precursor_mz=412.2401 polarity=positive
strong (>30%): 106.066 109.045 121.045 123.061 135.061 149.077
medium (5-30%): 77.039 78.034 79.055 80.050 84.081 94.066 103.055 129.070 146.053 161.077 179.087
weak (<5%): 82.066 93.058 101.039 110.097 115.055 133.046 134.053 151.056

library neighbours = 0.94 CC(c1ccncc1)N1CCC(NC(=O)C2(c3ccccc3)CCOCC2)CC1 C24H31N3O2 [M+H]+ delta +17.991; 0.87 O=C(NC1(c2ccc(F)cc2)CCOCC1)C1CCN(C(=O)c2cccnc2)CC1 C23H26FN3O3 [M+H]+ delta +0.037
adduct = [M+H]+
formula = C24H30FN3O2
fragments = 149.077 C10H10F+; 123.061 C8H8F+; 121.045 C8H6F+; 109.045 C7H6F+; 106.066 C7H8N+
diagnostic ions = 109.045 = fluorobenzyl, 77.039 = phenyl
smiles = CC(c1ccncc1)N1CCC(NC(=O)C2(c3ccc(F)cc3)CCOCC2)CC1
name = 4-(4-fluorophenyl)-N-{1-[1-(pyridin-4-yl)ethyl]piperidin-4-yl}oxane-4-carboxamide
instrument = Bruker timsTOF Pro 2
collision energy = 60 eV
ccs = 200.5
